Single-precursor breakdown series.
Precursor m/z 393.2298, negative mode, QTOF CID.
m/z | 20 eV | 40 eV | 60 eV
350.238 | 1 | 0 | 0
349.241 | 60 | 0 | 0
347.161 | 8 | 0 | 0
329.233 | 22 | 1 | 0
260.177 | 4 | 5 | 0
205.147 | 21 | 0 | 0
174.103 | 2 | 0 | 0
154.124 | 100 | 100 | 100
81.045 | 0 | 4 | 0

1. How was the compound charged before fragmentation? [M-H]-
2. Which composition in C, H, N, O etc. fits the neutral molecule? C20H31FN4O3
3. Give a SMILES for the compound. CN(CC1CC(F)CN1Cc1nccn1C)C(=O)C1(C(=O)O)CCCCCC1
